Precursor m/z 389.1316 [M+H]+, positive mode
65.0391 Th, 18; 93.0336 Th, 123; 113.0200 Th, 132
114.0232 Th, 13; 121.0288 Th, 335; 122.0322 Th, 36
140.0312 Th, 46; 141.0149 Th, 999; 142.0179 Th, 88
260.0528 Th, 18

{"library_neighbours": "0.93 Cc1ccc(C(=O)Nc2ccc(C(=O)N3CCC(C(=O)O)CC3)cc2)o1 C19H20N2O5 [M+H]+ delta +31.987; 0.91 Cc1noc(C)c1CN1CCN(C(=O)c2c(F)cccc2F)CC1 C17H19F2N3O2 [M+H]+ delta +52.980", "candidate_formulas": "C18H23F2O5P (-2.0 ppm), C20H18F2N2O4 (+2.2 ppm), C12H23Cl2F5N4 (+6.0 ppm), C19H26Cl2O4 (+9.0 ppm), C18H26ClO5P (+9.5 ppm); 148 CHNOPSFCl formulas within 10 ppm", "formula": "C20H18F2N2O4", "precursor_ion": "C20H19F2N2O4+", "smiles": "c1(F)ccc(F)cc1C(=O)Nc1ccc(C(=O)N2CCC(C(=O)O)CC2)cc1", "instrument": "Bruker timsTOF Pro 2", "collision_energy": "60 eV", "ccs": "197.7"}
